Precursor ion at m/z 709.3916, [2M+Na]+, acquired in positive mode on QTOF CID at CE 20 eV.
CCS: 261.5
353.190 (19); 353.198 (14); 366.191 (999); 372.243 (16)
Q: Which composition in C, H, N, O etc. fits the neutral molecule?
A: C18H25N5O2
Q: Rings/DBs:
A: 9
